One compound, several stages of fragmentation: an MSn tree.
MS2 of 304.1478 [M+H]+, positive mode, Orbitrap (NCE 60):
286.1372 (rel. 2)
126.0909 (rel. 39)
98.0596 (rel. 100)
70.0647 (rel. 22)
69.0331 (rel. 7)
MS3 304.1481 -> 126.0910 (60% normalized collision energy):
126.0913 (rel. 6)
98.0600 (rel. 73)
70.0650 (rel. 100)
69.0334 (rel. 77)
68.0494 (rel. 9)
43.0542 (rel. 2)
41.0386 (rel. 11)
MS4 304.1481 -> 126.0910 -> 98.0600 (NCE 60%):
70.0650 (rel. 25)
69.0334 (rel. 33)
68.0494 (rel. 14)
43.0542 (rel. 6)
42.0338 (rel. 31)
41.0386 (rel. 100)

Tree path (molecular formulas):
C16H22N3OS+ -(C9H10N2S)-> C7H12NO+ -(C2H4)-> C5H8NO+
{"formula": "C16H21N3OS", "smiles": "CCc1cccc2sc(NCCCN3CCCC3=O)nc12"}
